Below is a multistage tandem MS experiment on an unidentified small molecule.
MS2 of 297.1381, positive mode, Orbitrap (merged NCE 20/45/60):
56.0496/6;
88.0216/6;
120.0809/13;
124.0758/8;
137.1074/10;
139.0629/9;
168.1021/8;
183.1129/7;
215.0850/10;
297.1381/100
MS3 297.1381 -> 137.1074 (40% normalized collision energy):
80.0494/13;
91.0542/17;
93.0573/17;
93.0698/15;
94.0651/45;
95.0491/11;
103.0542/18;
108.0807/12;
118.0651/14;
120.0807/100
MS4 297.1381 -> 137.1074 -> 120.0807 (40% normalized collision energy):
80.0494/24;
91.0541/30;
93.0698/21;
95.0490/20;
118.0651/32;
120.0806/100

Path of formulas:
C13H21N4O2S+ -(C5H8N2O2S)-> C8H13N2+ -(H3N)-> C8H10N+
Q: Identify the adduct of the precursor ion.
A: [M+H]+
Q: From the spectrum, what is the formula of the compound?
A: C13H20N4O2S
Q: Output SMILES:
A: CCc1nsc(N2CCC3(CC2)CC(O)CNC3=O)n1
